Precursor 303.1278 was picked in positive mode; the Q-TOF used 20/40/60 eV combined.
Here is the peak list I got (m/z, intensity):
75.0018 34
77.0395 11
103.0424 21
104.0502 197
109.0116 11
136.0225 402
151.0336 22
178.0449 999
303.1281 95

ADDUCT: [M+H]+
FORMULA: C15H18N4OS
GROUPS: urea, benzene ring
SMILES: O=C(Nc1nc(-c2ccccc2)ns1)NC1CCCCC1
NAME: 1-cyclohexyl-3-(3-phenyl-1,2,4-thiadiazol-5-yl)urea
